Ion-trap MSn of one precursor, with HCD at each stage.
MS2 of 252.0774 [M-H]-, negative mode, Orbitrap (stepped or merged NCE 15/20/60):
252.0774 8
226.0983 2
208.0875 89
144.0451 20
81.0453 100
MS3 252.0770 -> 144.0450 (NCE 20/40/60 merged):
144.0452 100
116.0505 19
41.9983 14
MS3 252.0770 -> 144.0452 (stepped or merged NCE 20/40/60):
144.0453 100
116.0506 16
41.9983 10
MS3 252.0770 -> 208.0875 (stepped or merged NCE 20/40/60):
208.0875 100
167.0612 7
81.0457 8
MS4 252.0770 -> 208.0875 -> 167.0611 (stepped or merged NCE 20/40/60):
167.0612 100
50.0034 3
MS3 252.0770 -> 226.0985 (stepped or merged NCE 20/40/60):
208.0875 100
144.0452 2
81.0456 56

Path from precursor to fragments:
C14H10N3O2- -(C5H4N2O)-> C9H6NO-
C14H10N3O2- -(C5H4N2O)-> C9H6NO-
C14H10N3O2- -(CO2)-> C13H10N3- -(C2H3N)-> C11H7N2-
Formula	C14H11N3O2
Smiles	Cc1nccn1-c1cc(C(=O)O)c2ccccc2n1
